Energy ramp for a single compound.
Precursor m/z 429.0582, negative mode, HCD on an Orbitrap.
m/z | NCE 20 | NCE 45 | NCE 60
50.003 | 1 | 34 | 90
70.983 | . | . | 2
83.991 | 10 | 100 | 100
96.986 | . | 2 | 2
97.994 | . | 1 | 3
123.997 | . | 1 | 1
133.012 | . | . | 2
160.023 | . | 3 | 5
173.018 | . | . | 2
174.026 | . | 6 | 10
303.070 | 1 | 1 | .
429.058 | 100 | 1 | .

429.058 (C21H13N6OS2-) dominates at low energy and 83.991 (C3H2NS-) at high energy.
{"adduct": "[M-H]-", "formula": "C21H14N6OS2", "smiles": "c1ccc(-c2csc(-n3[nH]c(-c4ccccc4)c(N=Nc4nccs4)c3=O)n2)cc1", "name": "BTSA1"}
